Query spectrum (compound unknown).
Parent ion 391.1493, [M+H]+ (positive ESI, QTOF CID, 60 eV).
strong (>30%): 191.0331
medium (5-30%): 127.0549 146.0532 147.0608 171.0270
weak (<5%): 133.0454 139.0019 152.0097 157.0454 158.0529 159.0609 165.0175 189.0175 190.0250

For [M+H]+ the neutral molecule weighs 391.1493 - 1.0073 = 390.1420.
Formula: C20H23FN2O3S, +1.7 ppm, RDBE 10 (one of 136 candidates at 10 ppm).
Diagnostic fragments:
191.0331 C11H8FS+, loss of C9H16N2O3
190.0250 C11H7FS+, loss of C9H17N2O3
189.0175 C11H6FS+, loss of C9H18N2O3
So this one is 3-(4-{[5-(3-fluorophenyl)thiophen-2-yl]methyl}piperazin-1-yl)-2,2-dimethyl-3-oxopropanoic acid, C20H23FN2O3S, with SMILES CC(C)(C(=O)O)C(=O)N1CCN(Cc2ccc(-c3cccc(F)c3)s2)CC1.
